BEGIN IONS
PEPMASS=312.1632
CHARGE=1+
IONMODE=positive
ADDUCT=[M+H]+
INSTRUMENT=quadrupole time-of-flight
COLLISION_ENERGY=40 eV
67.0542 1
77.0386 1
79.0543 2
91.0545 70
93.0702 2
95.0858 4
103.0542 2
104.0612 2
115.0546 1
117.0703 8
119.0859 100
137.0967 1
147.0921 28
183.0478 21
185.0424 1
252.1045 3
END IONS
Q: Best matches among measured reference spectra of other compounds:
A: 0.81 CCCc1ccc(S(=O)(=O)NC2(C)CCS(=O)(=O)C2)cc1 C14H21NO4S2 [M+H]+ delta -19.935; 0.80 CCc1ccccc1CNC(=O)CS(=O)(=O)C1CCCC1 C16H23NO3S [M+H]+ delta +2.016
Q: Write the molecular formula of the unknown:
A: C16H25NO3S
Q: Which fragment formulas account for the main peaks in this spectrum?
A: 252.1045 C13H18NO2S+, 183.0478 C9H11O2S+, 119.0859 C9H11+, 117.0703 C9H9+, 95.0858 C7H11+, 91.0545 C7H7+
Q: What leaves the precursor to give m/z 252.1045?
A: C3H8O
Q: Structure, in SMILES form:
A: CCCc1ccc(S(=O)(=O)N2CCCC2CC(C)O)cc1
